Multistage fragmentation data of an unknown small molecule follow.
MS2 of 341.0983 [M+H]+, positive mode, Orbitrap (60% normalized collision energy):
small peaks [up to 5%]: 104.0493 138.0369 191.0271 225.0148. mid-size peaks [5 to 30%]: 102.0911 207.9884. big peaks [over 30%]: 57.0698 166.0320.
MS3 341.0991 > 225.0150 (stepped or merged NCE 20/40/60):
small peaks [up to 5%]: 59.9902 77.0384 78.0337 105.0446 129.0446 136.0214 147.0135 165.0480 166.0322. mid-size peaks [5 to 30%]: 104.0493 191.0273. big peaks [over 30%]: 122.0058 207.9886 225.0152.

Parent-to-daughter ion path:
C15H21N2O3S2+ -(C6H12O2)-> C9H9N2OS2+
Chemical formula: C15H20N2O3S2
Which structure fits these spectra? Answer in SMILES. COC(=O)c1c(NC(=S)NC(=O)C(C)(C)C)sc2c1CCC2
